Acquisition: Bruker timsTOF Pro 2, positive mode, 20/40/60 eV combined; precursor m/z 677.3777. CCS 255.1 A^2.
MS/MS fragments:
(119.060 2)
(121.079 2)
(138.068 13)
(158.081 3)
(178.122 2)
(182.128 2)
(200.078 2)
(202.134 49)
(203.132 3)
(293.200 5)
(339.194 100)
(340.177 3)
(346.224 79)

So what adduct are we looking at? [2M+H]+
Molecular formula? C18H22N6O
Note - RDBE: 11
Which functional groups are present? urea, pyridine, piperidine, pyrazole
In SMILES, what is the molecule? Cc1n[nH]c(C)c1NC(=O)N1CCC(c2c[nH]c3ncccc23)CC1
